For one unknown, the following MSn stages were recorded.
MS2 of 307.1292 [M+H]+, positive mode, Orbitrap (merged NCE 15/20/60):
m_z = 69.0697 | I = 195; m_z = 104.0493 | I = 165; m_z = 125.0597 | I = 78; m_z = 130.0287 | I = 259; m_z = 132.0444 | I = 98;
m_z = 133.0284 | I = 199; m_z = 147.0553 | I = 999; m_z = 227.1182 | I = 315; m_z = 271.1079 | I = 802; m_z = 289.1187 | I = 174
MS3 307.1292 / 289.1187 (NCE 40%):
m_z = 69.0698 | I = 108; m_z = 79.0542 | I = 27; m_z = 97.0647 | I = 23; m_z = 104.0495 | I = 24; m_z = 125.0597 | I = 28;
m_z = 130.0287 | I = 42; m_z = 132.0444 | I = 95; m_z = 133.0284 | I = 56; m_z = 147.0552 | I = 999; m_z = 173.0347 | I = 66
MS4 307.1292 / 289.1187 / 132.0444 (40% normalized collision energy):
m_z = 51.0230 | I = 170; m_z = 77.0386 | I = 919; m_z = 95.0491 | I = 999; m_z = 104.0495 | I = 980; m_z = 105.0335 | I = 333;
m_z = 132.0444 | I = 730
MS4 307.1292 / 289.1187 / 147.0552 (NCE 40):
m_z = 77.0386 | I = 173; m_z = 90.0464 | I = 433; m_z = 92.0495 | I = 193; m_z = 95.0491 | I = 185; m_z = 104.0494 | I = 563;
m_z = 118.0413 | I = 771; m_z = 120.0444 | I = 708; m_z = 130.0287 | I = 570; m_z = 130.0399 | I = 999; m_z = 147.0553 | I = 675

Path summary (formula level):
C15H19N2O5+, minus H2O gives C15H17N2O4+, minus C7H11NO3 gives C8H6NO+
C15H19N2O5+, minus H2O gives C15H17N2O4+, minus C7H10O3 gives C8H7N2O+
{"formula": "C15H18N2O5", "class": "Benzene and substituted derivatives / Benzoic acids and derivatives", "smiles": "O=C(O)CCCCCC(=O)NN=Cc1ccccc1C(=O)O", "name": "IDE1"}
